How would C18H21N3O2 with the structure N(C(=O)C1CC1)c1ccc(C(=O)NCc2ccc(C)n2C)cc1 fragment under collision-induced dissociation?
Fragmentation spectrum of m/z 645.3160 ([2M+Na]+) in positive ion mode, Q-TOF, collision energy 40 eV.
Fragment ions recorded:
strong (>30%): 334.1520
medium (5-30%): 108.0815 227.0828 268.1082
CCS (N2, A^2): 247.0
